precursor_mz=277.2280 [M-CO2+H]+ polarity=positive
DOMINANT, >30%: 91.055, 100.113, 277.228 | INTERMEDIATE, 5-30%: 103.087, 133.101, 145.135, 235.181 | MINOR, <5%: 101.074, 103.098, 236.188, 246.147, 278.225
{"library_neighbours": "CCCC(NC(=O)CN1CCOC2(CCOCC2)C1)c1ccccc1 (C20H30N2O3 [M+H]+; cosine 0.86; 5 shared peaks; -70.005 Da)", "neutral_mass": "320.2100", "formula": "C18H28N2O3", "fragments": "235.181 C14H23N2O+, 100.113 C6H14N+, 91.055 C7H7+", "diagnostic_ions": "91.055 = benzyl/tropylium", "smiles": "COc1ccc(C(C)NCC(=O)N2CCCCCC2)c(OC)c1", "instrument": "Bruker timsTOF Pro 2", "collision_energy": "stepped 20/40/60 eV", "ccs": "171.7"}
